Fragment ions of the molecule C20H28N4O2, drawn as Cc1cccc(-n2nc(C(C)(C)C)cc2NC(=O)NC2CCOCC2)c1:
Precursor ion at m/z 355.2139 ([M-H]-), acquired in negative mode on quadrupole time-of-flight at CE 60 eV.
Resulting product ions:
intense (> 30 %) at m/z 106.0664 [C7H8N-].
moderate (5–30 %) at m/z 65.0152 [C3HN2-]	228.1498 [C14H18N3-].
faint (≤ 5 %) at m/z 131.0620	228.1574	170.0693	212.1198 [C13H14N3-]	155.0612 [C10H7N2-].
CCS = 201.5
